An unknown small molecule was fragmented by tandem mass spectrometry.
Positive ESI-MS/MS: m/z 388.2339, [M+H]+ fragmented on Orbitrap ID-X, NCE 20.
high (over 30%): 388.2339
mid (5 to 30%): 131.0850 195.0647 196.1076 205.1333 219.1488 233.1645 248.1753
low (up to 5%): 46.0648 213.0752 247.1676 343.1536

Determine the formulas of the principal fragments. 233.1645 C14H21N2O+, 219.1488 C13H19N2O+, 205.1333 C12H17N2O+, 196.1076 C9H14N3O2+, 131.0850 C10H11+. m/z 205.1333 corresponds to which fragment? C12H17N2O+. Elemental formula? C20H29N5O3. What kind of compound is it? Organoheterocyclic compounds > Diazinanes > Piperazines. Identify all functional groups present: methoxy, tertiary amine, aniline nitrogen, benzene ring, piperazine, pyrimidine. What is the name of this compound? urapidil. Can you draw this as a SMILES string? COc1ccccc1N1CCN(CCCNc2cc(=O)n(C)c(=O)n2C)CC1.
